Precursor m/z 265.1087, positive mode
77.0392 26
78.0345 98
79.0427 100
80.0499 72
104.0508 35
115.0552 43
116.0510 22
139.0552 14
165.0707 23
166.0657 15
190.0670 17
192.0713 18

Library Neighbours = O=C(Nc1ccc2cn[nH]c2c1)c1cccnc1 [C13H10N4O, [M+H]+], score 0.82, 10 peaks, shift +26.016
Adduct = [M+H]+
Candidate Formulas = C15H12N4O (+1.2 ppm), C10H12F4N4 (+6.1 ppm), C12H18F2O2S (+7.1 ppm), C9H17ClN4O3 (+9.5 ppm); 20 CHNOPSFCl formulas within 10 ppm
Formula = C15H12N4O
Smiles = c1[nH]nc(-c2ccccc2)c1NC(=O)c1cccnc1
Instrument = Bruker timsTOF Pro 2
Collision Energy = 60 eV
Ccs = 159.4
